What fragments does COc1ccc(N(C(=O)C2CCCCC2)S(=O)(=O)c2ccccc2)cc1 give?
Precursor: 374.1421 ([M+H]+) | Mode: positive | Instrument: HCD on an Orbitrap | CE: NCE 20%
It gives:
(83.086, 4) = C6H11+, (122.061, 3) = C7H8NO+, (123.068, 36) = C7H9NO+, (198.092, 3) = C13H12NO+, (232.135, 5) = C14H18NO2+, (233.143, 100) = C14H19NO2+, (374.144, 9) = C20H24NO4S+
